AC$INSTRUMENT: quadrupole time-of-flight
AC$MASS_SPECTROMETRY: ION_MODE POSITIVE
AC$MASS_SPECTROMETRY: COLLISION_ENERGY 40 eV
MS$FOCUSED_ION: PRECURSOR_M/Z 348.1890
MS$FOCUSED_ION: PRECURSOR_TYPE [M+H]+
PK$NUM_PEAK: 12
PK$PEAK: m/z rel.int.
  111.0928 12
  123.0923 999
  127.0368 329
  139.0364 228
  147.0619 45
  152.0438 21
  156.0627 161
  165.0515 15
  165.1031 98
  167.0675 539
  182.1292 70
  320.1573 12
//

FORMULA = C19H23F2N3O
PRECURSOR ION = C19H24F2N3O+
SMILES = Cc1c(CCC(=O)NC2(c3ccc(F)cc3F)CCC2)c(C)nn1C
